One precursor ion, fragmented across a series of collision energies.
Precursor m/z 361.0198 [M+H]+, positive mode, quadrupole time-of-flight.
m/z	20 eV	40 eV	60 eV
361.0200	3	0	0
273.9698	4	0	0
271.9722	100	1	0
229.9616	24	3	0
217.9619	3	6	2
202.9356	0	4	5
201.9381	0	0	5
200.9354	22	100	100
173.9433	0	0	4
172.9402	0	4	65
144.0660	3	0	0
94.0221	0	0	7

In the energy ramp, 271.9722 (C10H8BrFNO2+) starts as the base peak and 200.9354 (C7H3BrFO+) ends as it.
What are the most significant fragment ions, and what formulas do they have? 271.9722 C10H8BrFNO2+, 229.9616 C8H6BrFNO+, 200.9354 C7H3BrFO+, 172.9402 C6H3BrF+. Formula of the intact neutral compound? C13H14BrFN2O4. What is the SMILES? COC(=O)CNC(=O)CCNC(=O)c1cc(F)ccc1Br.
